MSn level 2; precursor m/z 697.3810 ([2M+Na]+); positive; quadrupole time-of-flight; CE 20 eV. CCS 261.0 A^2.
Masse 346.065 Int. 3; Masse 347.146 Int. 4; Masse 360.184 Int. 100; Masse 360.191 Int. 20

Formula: C18H25F2N3O
Rdbe: 7
